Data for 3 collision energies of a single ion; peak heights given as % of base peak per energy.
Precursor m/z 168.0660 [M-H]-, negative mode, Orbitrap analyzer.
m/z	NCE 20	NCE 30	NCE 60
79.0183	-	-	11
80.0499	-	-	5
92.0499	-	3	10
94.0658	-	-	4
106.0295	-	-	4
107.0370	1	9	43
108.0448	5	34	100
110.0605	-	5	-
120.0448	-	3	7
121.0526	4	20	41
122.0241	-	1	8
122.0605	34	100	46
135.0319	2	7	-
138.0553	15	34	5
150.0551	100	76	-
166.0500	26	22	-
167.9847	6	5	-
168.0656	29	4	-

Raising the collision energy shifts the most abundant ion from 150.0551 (C8H8NO2-) to 108.0448 (C6H6NO-).
Key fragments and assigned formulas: 150.0551 C8H8NO2-, 138.0553 C7H8NO2-, 122.0605 C7H8NO-, 121.0526 C7H7NO-, 108.0448 C6H6NO-, 107.0370 C6H5NO-, 92.0499 C6H6N-
Predicted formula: C8H11NO3
What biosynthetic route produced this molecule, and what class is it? Alkaloids > Nicotinic acid alkaloids
In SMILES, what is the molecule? Cc1ncc(CO)c(CO)c1O
Which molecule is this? pyridoxine
In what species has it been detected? Homo sapiens, Escherichia coli
